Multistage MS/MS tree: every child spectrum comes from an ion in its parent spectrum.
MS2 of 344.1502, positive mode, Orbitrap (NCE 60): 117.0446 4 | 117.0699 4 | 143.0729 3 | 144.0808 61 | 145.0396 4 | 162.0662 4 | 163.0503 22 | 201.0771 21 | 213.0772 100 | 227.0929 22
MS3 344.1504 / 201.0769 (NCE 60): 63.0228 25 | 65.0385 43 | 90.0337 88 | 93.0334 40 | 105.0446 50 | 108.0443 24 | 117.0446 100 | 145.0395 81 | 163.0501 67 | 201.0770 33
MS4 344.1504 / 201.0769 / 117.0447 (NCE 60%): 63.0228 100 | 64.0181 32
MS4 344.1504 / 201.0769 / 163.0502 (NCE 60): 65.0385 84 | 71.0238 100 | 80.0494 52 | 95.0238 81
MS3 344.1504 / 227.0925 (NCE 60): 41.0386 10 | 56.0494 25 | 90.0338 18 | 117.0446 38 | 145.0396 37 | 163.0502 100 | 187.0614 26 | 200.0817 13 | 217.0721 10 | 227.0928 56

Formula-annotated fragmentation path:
C20H18N5O+, minus C10H9N gives C10H9N4O+
C20H18N5O+, minus C8H7N gives C12H11N4O+
{"adduct": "[M+H]+", "formula": "C20H17N5O", "smiles": "c12ccccc1[nH]cc2CCCc1nc2nccc(-c3ccco3)n2n1", "name": "7-(2-furyl)-2-[3-(1H-indol-3-yl)propyl][1,2,4]triazolo[1,5-a]pyrimidine"}
